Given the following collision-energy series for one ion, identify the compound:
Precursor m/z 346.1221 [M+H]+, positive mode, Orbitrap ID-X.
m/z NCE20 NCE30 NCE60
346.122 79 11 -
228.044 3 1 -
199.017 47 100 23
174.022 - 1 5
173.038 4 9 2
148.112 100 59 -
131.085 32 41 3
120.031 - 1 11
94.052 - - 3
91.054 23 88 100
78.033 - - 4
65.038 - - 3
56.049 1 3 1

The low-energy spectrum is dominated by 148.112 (C10H14N+), the high-energy spectrum by 91.054 (C7H7+).
Fragments: 199.017 C7H7N2O3S+, 148.112 C10H14N+, 131.085 C10H11+, 120.031 C6H4N2O+, 91.054 C7H7+
Formula: C17H19N3O3S
Smiles: CC1(c2ccccc2)CN(C(=O)Nc2ccc(S(C)(=O)=O)cn2)C1
